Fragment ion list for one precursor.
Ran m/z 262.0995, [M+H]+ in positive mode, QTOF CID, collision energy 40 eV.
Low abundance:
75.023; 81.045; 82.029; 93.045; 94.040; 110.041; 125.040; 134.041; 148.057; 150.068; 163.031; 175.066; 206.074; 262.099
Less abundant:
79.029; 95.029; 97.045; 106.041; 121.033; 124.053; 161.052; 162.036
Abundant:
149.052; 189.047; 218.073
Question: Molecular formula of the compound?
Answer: C13H12FN3O2
Question: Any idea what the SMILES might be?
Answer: OC1CN(c2nccc(Oc3ccc(F)cc3)n2)C1
